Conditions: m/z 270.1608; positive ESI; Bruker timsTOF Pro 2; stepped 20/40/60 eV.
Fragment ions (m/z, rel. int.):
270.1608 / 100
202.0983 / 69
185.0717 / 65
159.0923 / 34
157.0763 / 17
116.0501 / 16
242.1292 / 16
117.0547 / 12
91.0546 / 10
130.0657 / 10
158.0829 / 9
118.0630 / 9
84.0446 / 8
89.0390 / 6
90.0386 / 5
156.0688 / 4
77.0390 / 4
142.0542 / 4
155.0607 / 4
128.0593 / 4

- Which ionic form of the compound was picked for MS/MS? [M+H]+
- Molecular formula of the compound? C16H19N3O
- Predicted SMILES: Cc1ccn(-c2ccc(C(=O)NC3(C)CCC3)cc2)n1
